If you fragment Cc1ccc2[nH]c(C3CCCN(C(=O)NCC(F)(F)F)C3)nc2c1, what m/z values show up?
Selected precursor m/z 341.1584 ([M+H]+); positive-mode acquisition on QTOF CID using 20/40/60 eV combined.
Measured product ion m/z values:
# S over 30%
242.129 341.159
# M 5 to 30%
145.076 146.084 159.092 185.108 199.123 216.150
CCS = 173.9
